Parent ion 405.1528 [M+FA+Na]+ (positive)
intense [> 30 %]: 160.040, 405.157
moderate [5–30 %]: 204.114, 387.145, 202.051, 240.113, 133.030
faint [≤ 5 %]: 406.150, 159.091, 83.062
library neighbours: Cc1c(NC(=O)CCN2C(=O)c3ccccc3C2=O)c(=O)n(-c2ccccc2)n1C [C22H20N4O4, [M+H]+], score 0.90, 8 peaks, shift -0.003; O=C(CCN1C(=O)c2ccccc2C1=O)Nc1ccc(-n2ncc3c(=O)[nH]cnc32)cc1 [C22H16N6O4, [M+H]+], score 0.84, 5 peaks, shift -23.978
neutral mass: 336.1586
candidate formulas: C19H20N4O2 (-1.6 ppm), C14H23F3N4S (-4.3 ppm), C15H28O6S (-7.6 ppm), C14H26ClFN4S (+9.0 ppm); 43 CHNOPSFCl formulas within 10 ppm
formula: C19H20N4O2
precursor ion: C20H22N4NaO4+
fragments: 160.040 C9H6NO2+
rdbe: 12
smiles: C=CCOC(C)C(=O)Nc1ccc(Cc2nnc3ccccn23)cc1
instrument: Bruker timsTOF Pro 2
collision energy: 20/40/60 eV combined
ccs: 198.1
